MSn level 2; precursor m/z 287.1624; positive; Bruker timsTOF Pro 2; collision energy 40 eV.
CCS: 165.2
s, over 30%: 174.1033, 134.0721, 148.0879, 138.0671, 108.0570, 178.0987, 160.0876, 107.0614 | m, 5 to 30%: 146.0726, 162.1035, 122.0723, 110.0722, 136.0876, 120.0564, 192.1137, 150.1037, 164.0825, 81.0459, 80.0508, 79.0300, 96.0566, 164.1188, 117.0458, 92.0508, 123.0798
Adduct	[M+H]+
Precursor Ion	C14H19N6O+
Fragments	174.1033 C10H12N3+; 148.0879 C8H10N3+; 134.0721 C7H8N3+
Formula	C14H18N6O
Rdbe	9
Smiles	c1cnc(NCC2CCC(c3nc(C4CC4)n[nH]3)O2)cn1
